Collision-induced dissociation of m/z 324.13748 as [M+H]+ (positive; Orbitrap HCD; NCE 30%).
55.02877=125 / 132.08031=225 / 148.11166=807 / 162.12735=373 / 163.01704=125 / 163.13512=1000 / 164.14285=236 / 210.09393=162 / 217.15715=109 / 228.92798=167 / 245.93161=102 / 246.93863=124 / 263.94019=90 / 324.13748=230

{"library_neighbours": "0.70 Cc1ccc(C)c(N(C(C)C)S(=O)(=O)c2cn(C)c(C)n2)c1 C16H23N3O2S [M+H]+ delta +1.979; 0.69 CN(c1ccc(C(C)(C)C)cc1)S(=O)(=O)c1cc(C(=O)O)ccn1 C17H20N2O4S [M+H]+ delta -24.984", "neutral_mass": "323.1304", "candidate_formulas": "C13H23F2N3S2 (+0.2 ppm), C15H21N3O3S (-0.5 ppm), C14H23ClFNO4 (+0.7 ppm), C16H14FN7 (+2.3 ppm); 20 CHNOPSFCl formulas within 5 ppm", "formula": "C15H21N3O3S", "smiles": "Cc1onc(N)c1S(=O)(=O)N(C)c1ccc(C(C)(C)C)cc1"}
